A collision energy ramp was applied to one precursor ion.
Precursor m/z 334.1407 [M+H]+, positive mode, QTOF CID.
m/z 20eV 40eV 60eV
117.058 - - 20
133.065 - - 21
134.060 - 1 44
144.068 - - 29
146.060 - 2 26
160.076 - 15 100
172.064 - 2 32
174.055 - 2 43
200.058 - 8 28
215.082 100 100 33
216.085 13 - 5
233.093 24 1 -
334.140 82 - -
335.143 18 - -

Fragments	215.082 C12H11N2O2+, 200.058 C11H8N2O2+, 172.064 C10H8N2O+, 144.068 C9H8N2+
Formula	C16H19N3O5
Smiles	c1(OC)cccc(-c2nc(C(=O)NCC(C)(O)C(=O)O)c(C)[nH]2)c1
